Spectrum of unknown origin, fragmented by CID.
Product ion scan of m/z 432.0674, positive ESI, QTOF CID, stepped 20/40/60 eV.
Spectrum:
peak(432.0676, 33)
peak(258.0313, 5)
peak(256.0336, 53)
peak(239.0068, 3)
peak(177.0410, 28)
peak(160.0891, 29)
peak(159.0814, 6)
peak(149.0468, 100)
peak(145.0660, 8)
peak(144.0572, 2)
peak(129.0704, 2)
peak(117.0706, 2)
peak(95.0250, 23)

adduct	[M+H]+
neutral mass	431.0593
precursor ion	C18H19BrN5O3+
fragments	256.0336 C11H15BrNO+; 177.0410 C7H5N4O2+; 159.0814 C11H11O+; 149.0468 C6H5N4O+; 145.0660 C10H9O+
formula	C18H18BrN5O3
rdbe	12
groups	amide; methoxy; benzene ring; pyrrolidine; pyrazole; aryl bromide
smiles	COc1ccc(Br)cc1C1CCCN1C(=O)Cn1ncn2nccc2c1=O
